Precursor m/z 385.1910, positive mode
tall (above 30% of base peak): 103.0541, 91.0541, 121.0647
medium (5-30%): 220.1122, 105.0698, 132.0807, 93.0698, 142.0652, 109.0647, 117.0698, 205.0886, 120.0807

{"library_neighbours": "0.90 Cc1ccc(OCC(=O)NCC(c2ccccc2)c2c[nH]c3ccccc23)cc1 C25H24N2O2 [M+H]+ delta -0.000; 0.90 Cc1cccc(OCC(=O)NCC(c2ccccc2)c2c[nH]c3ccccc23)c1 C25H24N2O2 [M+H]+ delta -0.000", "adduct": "[M+H]+", "candidate_formulas": "C25H24N2O2 (-0.1 ppm), C18H34Cl2O4 (+0.8 ppm), C13H27F2N6O3P (-3.4 ppm); 41 CHNOPSFCl formulas within 5 ppm", "formula": "C25H24N2O2", "fragments": "121.0647 C8H9O+; 103.0541 C8H7+; 91.0541 C7H7+", "smiles": "Cc1ccccc1OCC(=O)NCC(c1ccccc1)c1c[nH]c2ccccc12", "instrument": "Orbitrap ID-X", "collision_energy": "60% (normalized)"}
